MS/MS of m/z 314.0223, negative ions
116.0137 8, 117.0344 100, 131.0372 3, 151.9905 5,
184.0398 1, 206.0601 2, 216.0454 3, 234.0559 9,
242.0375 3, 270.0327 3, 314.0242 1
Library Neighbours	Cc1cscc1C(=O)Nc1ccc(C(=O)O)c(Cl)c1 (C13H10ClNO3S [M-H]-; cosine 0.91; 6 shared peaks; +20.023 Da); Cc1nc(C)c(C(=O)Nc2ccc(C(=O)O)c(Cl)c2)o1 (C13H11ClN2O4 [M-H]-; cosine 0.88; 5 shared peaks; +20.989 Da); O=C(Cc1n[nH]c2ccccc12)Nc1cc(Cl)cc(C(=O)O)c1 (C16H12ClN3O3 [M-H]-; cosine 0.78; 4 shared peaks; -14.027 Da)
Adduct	[M-H]-
Formula	C16H10ClNO4
Fragments	234.0559 C15H8NO2-; 117.0344 C8H5O-; 116.0137 C7H2NO-
Smiles	N(C(=O)c1coc2ccccc12)c1ccc(C(=O)O)c(Cl)c1
Name	4-(1-benzofuran-3-amido)-2-chlorobenzoic acid
Instrument	Bruker timsTOF Pro 2
Collision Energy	40 eV
Ccs	179.4
